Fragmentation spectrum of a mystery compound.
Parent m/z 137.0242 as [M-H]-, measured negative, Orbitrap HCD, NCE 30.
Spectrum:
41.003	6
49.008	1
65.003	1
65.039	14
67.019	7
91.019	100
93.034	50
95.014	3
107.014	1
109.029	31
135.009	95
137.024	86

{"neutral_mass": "138.0317", "neutral_losses": "CO (carbon monoxide) to 109.029", "formula": "C7H6O3", "smiles": "O=Cc1ccc(O)cc1O", "name": "2,4-DIHYDROXYBENZALDEHYDE"}
